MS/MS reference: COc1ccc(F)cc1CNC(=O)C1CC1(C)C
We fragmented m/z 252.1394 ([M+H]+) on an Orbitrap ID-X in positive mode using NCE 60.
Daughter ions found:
mass=109.0451, height=100 <C7H6F+>
mass=97.0651, height=13 <C6H9O+>
mass=83.0293, height=11 <C5H4F+>
mass=41.0387, height=10 <C3H5+>
mass=69.0700, height=10 <C5H9+>
mass=139.0559, height=9 <C8H8FO+>
mass=111.0608, height=6 <C7H8F+>
mass=125.0401, height=4 <C7H6FO+>
mass=43.0180, height=3 <C2H3O+>
mass=79.0544, height=3 <C6H7+>
mass=91.0545, height=3 <C7H7+>
mass=127.0558, height=3 <C7H8FO+>
mass=55.0180, height=3 <C3H3O+>
